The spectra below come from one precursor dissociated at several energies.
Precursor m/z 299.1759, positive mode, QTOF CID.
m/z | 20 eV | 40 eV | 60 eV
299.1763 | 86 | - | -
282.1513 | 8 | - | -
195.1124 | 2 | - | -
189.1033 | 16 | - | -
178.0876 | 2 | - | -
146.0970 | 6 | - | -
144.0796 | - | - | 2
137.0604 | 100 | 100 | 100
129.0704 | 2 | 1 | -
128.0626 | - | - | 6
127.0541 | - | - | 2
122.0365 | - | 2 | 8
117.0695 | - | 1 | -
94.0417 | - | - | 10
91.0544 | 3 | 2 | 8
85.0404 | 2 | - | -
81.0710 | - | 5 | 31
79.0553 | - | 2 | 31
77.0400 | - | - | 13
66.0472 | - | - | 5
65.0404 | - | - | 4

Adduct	[M+H]+
Formula	C18H22N2O2
Smiles	CCc1oc(C(=O)N2CC(N)C(c3ccccc3)C2)cc1C
